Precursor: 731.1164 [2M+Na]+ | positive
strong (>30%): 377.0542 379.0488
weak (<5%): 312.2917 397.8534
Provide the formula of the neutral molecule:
C15H16Cl2N4O2
Interpreted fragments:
377.0542 C15H16Cl2N4NaO2+
Instrument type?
Bruker timsTOF Pro 2
Collision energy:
20/40/60 eV combined
CCS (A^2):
261.1
